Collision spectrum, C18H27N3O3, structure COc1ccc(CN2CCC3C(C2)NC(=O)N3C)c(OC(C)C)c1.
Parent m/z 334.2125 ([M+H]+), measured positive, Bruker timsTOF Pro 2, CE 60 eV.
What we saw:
77.039 162
79.054 192
81.070 76
94.042 144
109.065 464
137.060 999
